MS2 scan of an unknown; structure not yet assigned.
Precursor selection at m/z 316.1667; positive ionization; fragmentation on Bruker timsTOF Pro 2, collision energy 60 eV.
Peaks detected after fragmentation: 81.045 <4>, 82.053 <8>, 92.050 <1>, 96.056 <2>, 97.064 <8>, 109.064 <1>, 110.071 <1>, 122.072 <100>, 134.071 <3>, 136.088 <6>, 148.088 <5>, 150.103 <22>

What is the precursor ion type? [M+H]+. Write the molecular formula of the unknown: C17H21N3O3. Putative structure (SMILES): c1cc(C)ccc1OCc1nnc2n1CCC(C(=O)OC)CC2. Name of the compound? methyl 3-[(4-methylphenoxy)methyl]-5H,6H,7H,8H,9H-[1,2,4]triazolo[4,3-a]azepine-7-carboxylate.
